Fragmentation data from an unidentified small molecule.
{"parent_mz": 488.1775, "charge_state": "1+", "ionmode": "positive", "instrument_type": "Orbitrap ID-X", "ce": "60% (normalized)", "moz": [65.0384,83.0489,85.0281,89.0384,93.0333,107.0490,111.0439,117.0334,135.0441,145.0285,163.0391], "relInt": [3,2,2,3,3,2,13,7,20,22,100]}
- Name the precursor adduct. [M+NH4]+
- What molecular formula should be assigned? C21H26O12
- Write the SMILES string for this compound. O=C(C=Cc1ccc(O)c(O)c1)OC1C(O)C=CC(OC2OC(CO)C(O)C(O)C2O)C1O
